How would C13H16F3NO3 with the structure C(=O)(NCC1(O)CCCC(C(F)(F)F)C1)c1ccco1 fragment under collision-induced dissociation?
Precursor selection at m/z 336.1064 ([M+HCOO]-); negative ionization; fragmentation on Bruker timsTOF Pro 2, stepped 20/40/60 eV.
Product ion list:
"156.064","4";"250.089","2";"252.084","9";"270.095","28";"290.101","100"
